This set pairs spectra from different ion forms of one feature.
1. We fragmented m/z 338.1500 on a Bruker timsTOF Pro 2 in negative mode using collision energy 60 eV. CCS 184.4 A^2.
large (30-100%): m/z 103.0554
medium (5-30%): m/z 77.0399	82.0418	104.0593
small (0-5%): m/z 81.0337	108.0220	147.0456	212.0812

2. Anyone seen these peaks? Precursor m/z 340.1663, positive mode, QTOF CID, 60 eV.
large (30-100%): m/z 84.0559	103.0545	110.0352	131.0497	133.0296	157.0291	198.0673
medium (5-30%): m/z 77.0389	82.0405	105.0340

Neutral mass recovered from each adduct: 339.1573 from 338.1500 as [M-H]-; 339.1590 from 340.1663 as [M+H]+.
Formula	C19H21N3O3
Fragments	from the [M-H]- precursor, 147.0456 C9H7O2-, 103.0554 C8H7-, 82.0418 C3H4N3-, 77.0399 C6H5-
Smiles	O=C(CC1OC(=O)c2ccccc21)Nc1ccnn1C1CCCCC1
